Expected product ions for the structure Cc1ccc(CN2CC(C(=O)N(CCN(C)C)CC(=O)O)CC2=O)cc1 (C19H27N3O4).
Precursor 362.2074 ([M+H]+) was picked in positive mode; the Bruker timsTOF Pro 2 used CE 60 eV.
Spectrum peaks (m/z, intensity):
77.0397:5[C6H5+] 79.0553:4[C6H7+] 99.0449:2[C5H7O2+] 102.0558:13[C4H8NO2+] 103.0550:3[C8H7+] 105.0704:40[C8H9+] 112.0764:2[C6H10NO+] 140.0707:2[C7H10NO2+] 156.0659:100[C7H10NO3+]
